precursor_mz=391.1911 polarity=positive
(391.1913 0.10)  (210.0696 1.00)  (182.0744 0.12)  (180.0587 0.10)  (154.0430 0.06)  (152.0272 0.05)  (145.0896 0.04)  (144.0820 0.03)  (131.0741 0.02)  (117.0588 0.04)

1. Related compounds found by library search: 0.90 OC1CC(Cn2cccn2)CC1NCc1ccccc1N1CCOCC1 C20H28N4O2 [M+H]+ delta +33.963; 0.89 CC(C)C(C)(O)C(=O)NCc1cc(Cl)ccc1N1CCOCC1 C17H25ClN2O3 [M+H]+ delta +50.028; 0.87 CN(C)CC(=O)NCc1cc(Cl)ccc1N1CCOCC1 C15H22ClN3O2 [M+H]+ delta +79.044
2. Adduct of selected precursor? [M+H]+
3. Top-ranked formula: C20H27ClN4O2
4. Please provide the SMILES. OC1CC(Cn2cccn2)CC1NCc1c(Cl)cccc1N1CCOCC1
5. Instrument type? Bruker timsTOF Pro 2
6. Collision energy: 20/40/60 eV combined
7. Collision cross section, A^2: 185.0
